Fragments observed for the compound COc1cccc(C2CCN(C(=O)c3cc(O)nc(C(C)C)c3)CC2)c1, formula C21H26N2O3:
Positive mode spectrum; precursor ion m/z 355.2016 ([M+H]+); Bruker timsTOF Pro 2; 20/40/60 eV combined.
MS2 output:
355.202/1.00
164.072/0.31
136.076/0.14
93.071/0.07
138.092/0.06
91.055/0.06
122.061/0.06
77.039/0.04
108.081/0.04
121.066/0.03
190.123/0.02
94.066/0.02
67.055/0.02
